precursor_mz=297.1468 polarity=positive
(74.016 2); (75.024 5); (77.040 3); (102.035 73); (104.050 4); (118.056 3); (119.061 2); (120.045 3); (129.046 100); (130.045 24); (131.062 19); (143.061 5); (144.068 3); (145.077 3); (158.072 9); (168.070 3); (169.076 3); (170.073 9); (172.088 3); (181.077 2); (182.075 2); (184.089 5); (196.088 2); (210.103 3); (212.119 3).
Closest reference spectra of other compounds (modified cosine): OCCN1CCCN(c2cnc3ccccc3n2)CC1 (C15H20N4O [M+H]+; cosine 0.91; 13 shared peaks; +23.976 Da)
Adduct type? [M+H]+
Molecular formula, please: C15H16N6O
What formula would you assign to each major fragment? 212.119 C13H14N3+; 210.103 C13H12N3+; 184.089 C11H10N3+; 170.073 C10H8N3+; 158.072 C9H8N3+; 143.061 C9H7N2+; 131.062 C8H7N2+; 129.046 C8H5N2+
Structure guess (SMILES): OC1(Cn2ccnn2)CCN(c2cnc3ccccc3n2)C1
Instrument: Bruker timsTOF Pro 2
Energy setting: 60 eV
Collision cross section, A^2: 166.2
